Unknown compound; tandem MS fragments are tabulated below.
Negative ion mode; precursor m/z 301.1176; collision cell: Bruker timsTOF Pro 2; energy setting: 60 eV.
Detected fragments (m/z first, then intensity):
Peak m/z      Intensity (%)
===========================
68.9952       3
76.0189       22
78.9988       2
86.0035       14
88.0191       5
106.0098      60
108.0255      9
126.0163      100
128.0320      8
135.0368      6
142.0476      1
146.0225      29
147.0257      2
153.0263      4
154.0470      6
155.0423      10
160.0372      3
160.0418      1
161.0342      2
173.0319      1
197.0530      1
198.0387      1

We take [M-H]-, so the intact neutral weighs 301.1176 + 1.0073 = 302.1249 Da.
Mass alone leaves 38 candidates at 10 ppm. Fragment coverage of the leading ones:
C9H15FN8O3 -0.8 ppm, 88%
C14H17F3N2O2 +2.2 ppm, 100%
C12H22N4OS2 +4.5 ppm, 91%
C14H20F2N2OS -5.2 ppm, 98%
C9H18N8O2S -8.2 ppm, 87%
Second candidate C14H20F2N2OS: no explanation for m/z 68.9952. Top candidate C14H17F3N2O2: CF3-.
The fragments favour C14H17F3N2O2 (+2.2 ppm; RDBE 6).
Can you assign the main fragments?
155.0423 C7H5F2N2-, loss of C7H11FO2
146.0225 C6H3F3N-, loss of C8H13NO2
135.0368 C7H4FN2-, loss of C7H12F2O2
128.0320 C6H4F2N-, loss of C8H12FNO2
126.0163 C6H2F2N-, loss of C8H14FNO2
108.0255 C6H3FN-, loss of C8H13F2NO2
106.0098 C6HFN-, loss of C8H15F2NO2
86.0035 C6N-, loss of C8H16F3NO2
76.0189 C5H2N-, loss of C9H14F3NO2
It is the C14H17F3N2O2 compound drawn as c1cc(CNC(=O)CC2(O)CCCC2)nc(C(F)(F)F)c1.
